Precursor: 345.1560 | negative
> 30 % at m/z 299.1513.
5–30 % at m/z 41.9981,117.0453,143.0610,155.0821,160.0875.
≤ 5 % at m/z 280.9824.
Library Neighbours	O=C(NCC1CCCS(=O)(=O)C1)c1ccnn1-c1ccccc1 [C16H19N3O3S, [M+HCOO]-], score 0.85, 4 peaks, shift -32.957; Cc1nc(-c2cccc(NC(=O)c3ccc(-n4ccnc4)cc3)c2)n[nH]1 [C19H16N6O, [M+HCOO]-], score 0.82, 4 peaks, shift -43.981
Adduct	[M+HCOO]-
Formula	C16H20N4O2
Diagnostic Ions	41.9981 = cyanate
Rdbe	9
Smiles	CC(NC(=O)C1CCN(C)C(=O)C1)c1nc2ccccc2[nH]1
Instrument	Orbitrap ID-X
Collision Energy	merged NCE 15/20/60
